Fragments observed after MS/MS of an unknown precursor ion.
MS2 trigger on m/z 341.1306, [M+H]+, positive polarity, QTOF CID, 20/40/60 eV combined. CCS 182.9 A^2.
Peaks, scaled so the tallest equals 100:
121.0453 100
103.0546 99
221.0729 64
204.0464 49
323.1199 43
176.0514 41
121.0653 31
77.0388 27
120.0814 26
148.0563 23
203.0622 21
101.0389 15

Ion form [M+H]+; neutral M computed as 341.1306 - 1.0073 = 340.1233.
Against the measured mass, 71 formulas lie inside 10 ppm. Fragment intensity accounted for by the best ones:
C12H17FN8OS +0.9 ppm, 100%
C10H19F2N6O3P +2.6 ppm, 97%
C19H17FN2O3 +2.9 ppm, 100%
Fragment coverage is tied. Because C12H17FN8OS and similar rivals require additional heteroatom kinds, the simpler C19H17FN2O3 is chosen (+2.9 ppm; RDBE 12).
Fragment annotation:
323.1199 C19H16FN2O2+, loss of water (H2O)
221.0729 C11H10FN2O2+, loss of C8H8O
204.0464 C11H7FNO2+, loss of C8H11NO
203.0622 C11H8FN2O+, loss of C8H10O2
176.0514 C10H7FNO+, loss of C9H11NO2
148.0563 C9H7FN+, loss of C10H11NO3
121.0653 C8H9O+, loss of C11H9FN2O2
103.0546 C8H7+, loss of C11H11FN2O3
77.0388 C6H5+, loss of C13H13FN2O3; phenyl
The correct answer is 2-[2-(4-fluorophenyl)-1,3-oxazol-4-yl]-N-(2-hydroxy-1-phenylethyl)acetamide, C19H17FN2O3, SMILES C(=O)(Cc1coc(-c2ccc(F)cc2)n1)NC(CO)c1ccccc1.
